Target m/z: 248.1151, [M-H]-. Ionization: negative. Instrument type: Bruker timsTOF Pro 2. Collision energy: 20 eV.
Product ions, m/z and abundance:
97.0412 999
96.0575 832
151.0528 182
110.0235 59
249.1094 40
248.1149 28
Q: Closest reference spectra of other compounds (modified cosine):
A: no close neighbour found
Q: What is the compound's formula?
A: C11H15N5O2
Q: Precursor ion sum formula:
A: C11H14N5O2-
Q: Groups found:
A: amide
Q: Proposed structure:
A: n1c(C)nc(C)n1CCC(=O)Nc1cc(C)on1
